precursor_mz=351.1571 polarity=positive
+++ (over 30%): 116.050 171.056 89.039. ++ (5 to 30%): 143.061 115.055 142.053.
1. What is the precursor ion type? [M+H]+
2. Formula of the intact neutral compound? C18H18N6O2
3. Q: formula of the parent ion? C18H19N6O2+
4. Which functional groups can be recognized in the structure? amide; lactam; benzene ring; piperazine; pyrazole
5. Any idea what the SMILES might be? Cn1cc(N2CCN(C(=O)c3ccc(-c4cn[nH]c4)cc3)CC2=O)cn1
6. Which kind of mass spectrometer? Bruker timsTOF Pro 2
7. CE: 60 eV
8. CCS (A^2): 198.5
